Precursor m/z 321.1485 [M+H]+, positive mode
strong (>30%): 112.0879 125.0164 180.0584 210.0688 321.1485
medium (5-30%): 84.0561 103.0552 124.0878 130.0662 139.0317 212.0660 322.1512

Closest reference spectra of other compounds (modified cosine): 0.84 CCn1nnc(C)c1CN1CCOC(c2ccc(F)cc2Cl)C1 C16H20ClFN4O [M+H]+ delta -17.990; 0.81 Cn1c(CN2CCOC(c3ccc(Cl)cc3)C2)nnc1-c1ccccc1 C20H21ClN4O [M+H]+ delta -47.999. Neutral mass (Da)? 320.1404. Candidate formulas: C13H22ClFN4O2 (-1.0 ppm), C16H21ClN4O (+2.6 ppm), C18H21FO4 (-3.6 ppm), C16H20F4O2 (+4.0 ppm); 44 CHNOPSFCl formulas within 10 ppm. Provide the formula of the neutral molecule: C16H21ClN4O. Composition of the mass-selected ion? C16H22ClN4O+. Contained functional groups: tertiary amine, benzene ring, morpholine, aryl chloride. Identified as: 2-(4-chlorophenyl)-4-[(1-ethyl-4-methyl-1H-1,2,3-triazol-5-yl)methyl]morpholine. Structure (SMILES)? CCn1nnc(C)c1CN1CCOC(c2ccc(Cl)cc2)C1. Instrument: Bruker timsTOF Pro 2. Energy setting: stepped 20/40/60 eV. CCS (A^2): 181.1.
